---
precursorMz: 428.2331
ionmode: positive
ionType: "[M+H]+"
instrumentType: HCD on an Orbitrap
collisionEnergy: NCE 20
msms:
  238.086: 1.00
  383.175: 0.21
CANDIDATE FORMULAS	C27H29N3O2 (-0.4 ppm), C20H34F4NO2P (-1.2 ppm), C21H34ClN3O4 (+4.8 ppm); 45 CHNOPSFCl formulas within 5 ppm
FORMULA	C27H29N3O2
FRAGMENTS	383.175 C25H23N2O2+, 238.086 C15H12NO2+
NEUTRAL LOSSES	C2H7N (dimethylamine or ethylamine) to 383.175
SMILES	C1CCC(N(C)C)c2ccccc2N1C(=O)c1ccc(NC(=O)c2ccccc2C)cc1
NAME	Mozavaptan
